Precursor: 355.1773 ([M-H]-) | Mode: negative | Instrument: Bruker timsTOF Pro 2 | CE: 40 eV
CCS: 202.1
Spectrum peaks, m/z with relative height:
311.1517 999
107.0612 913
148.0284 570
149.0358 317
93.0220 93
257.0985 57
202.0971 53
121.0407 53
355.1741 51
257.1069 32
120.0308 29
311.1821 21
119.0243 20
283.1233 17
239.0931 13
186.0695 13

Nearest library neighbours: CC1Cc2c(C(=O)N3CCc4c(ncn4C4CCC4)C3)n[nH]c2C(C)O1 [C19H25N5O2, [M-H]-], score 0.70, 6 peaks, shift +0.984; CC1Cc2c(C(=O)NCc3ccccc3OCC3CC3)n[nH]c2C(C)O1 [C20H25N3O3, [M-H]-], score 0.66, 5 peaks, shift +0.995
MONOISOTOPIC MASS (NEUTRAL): 356.1848
From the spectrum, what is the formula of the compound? C19H24N4O3
Which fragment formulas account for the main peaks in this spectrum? 311.1517 C17H19N4O2-, 149.0358 C7H5N2O2-, 148.0284 C7H4N2O2-, 121.0407 C6H5N2O-, 107.0612 C6H7N2-
2D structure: CC1Cc2c(C(=O)NCc3cc(OC4CCC4)ccn3)n[nH]c2C(C)O1
